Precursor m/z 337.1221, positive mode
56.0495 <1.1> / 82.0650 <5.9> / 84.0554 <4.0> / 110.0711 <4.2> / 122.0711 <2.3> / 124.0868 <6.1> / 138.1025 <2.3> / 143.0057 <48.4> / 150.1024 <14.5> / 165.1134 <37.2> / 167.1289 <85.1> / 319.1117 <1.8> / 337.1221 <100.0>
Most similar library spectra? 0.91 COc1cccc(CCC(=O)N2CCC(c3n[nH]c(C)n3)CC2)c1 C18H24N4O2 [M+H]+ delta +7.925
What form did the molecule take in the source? [M+H]+
Suggest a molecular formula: C16H18ClFN4O
Suggested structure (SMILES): Cc1nc(C2CCN(C(=O)Cc3c(F)cccc3Cl)CC2)n[nH]1
Proper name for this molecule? 2-(2-CHLORO-6-FLUOROPHENYL)-1-[4-(5-METHYL-4H-1,2,4-TRIAZOL-3-YL)PIPERIDIN-1-YL]ETHAN-1-ONE
Instrument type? Orbitrap ID-X
CE: NCE 20/45/60 merged
